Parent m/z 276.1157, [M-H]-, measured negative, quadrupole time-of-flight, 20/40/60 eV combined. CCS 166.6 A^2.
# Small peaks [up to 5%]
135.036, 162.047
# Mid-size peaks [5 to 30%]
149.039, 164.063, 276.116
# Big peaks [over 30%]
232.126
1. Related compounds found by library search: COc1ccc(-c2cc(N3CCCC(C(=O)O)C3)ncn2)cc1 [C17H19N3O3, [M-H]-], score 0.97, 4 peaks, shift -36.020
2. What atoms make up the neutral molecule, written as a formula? C14H16FN3O2
3. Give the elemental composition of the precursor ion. C14H15FN3O2-
4. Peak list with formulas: 232.126 C13H15FN3-, 164.063 C8H7FN3-
5. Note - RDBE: 8
6. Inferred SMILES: O=C(O)C1CCCN(c2nc3c(F)cccc3n2C)C1
